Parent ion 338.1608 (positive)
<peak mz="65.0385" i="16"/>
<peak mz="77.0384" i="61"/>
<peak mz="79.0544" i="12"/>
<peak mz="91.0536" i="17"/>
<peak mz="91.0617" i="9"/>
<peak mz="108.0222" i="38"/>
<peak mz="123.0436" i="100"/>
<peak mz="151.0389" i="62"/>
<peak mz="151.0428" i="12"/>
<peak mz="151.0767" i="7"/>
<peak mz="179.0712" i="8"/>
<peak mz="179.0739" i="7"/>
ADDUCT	[M+H]+
CANDIDATE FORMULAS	C15H23ClF3N3 (+0.8 ppm), C17H23NO6 (+2.9 ppm), C16H24N3O3P (-5.9 ppm), C12H21F2N5O4 (-7.8 ppm); 35 CHNOPSFCl formulas within 10 ppm
FORMULA	C17H23NO6
PRECURSOR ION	C17H24NO6+
FRAGMENTS	151.0389 C8H7O3+; 123.0436 C7H7O2+; 77.0384 C6H5+
DIAGNOSTIC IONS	77.0384 = phenyl
GROUPS	carboxylic acid, amide, methoxy, benzene ring
SMILES	CCOc1cc(C(=O)N(CC(=O)O)C2CCOCC2)ccc1OC
INSTRUMENT	Bruker timsTOF Pro 2
COLLISION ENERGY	60 eV
CCS	180.7
